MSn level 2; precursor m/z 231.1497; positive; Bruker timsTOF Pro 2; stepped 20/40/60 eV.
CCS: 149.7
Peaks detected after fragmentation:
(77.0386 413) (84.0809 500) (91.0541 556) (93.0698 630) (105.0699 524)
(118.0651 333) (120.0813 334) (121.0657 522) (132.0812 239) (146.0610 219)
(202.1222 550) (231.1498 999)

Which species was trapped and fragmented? [M+H-H2O]+. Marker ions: 91.0541 = benzyl/tropylium; 84.0809 = tetrahydropyridinium (piperidine type); 77.0386 = phenyl. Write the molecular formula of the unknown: C14H20N2O2. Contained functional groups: amide, alcohol, secondary amine, benzene ring, piperidine. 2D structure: C1CCNCC1C(=O)NCc1ccccc1CO.
